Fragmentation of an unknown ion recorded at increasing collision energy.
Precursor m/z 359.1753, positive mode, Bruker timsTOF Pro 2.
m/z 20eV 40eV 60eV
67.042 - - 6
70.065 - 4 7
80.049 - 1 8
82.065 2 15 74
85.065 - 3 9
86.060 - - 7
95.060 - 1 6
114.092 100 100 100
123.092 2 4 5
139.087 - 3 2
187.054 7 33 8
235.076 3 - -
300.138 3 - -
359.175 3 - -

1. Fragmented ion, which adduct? [M+H]+
2. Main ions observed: 114.092 C6H12NO+; 82.065 C5H8N+
3. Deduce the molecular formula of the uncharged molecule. C15H26N4O4S
4. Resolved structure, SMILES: C(OC)C1(C(=O)NC)CCCN1S(=O)(=O)c1c(C)nn(CC)c1C
